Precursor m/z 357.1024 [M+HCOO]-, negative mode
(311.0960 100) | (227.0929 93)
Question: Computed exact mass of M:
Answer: 312.1045
Question: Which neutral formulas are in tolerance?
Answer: C16H16N4OS (-0.9 ppm), C10H19Cl2FN6 (+3.1 ppm), C18H17ClN2O (+4.0 ppm), C11H20O10 (-4.6 ppm), C13H23ClFO3P (-4.9 ppm); 25 CHNOPSFCl formulas within 5 ppm
Question: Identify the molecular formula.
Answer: C16H16N4OS
Question: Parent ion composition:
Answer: C17H17N4O3S-
Question: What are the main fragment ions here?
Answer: 311.0960 C16H15N4OS-, 227.0929 C12H11N4O-
Question: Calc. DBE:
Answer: 11
Question: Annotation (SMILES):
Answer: N(CC(O)(c1cccs1)C1CC1)c1ncnc2ncccc12
Question: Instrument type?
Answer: Orbitrap ID-X
Question: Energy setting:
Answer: NCE 20%
